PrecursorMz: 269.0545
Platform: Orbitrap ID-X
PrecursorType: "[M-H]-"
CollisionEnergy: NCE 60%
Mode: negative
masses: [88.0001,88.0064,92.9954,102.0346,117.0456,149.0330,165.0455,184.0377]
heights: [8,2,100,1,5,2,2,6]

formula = C12H9F3N2O2
smiles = Cc1nn(-c2ccccc2)c(C(F)(F)F)c1C(=O)O
name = 3-methyl-1-phenyl-5-(trifluoromethyl)-1H-pyrazole-4-carboxylic acid
